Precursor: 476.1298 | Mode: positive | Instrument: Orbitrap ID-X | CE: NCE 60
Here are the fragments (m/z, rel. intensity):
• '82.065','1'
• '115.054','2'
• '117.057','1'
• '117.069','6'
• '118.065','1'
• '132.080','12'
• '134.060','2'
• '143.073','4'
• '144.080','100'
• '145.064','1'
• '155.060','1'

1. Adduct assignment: [M+H]+
2. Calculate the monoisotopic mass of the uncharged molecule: 475.1236
3. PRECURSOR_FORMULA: C22H26N3O5S2+
4. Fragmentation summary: 144.080 C10H10N+, 143.073 C10H9N+, 132.080 C9H10N+
5. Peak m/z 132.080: C9H10N+
6. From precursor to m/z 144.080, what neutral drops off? C12H16N2O5S2
7. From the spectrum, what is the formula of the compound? C22H25N3O5S2
8. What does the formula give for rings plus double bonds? 12
9. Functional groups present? amide; secondary amine; benzene ring; indole
10. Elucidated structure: CC(=O)Nc1ccc(S(=O)(=O)C2CS(=O)(=O)CC2NCCc2c[nH]c3ccccc23)cc1
